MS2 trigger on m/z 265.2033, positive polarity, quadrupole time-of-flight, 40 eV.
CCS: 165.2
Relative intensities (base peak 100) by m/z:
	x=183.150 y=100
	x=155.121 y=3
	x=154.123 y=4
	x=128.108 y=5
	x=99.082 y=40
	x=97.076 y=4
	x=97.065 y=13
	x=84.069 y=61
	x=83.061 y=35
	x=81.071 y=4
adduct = [M+H]+
formula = C14H24N4O
smiles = C(C1CCOCC1)N1CCNCC1c1nccn1C
